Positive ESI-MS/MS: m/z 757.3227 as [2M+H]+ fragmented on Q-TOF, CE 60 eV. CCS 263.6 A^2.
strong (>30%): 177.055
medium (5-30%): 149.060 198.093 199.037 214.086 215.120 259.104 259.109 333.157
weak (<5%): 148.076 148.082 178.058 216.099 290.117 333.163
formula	C22H22N2O4
fragments	259.109 C14H15N2O3+; 198.093 C13H12NO+; 177.055 C10H9O3+; 149.060 C9H9O2+; 148.076 C9H10NO+
smiles	CCc1cccc2c(CC(=O)NC(C(=O)O)c3ccc4c(c3)CCO4)c[nH]c12
